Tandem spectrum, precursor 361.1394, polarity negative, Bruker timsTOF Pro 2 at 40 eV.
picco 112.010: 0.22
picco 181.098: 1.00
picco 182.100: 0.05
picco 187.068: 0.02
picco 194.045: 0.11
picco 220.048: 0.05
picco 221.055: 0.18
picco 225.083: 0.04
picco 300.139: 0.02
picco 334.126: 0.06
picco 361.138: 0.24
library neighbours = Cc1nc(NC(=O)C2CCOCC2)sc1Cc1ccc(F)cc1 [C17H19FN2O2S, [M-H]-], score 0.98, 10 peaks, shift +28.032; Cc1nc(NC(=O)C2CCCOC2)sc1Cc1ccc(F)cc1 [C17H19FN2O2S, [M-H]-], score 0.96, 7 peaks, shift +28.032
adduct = [M-H]-
neutral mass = 362.1464
formula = C19H23FN2O2S
fragments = 334.126 C18H21FNO2S-; 221.055 C11H10FN2S-; 220.048 C11H9FN2S-; 194.045 C10H9FNS-; 112.010 C4H4N2S-
neutral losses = CHN (hydrogen cyanide) to 334.126
groups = amide; benzene ring; thiazole; aryl fluoride
smiles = Cc1nc(NC(=O)C2CC(C)OC(C)C2)sc1Cc1ccc(F)cc1
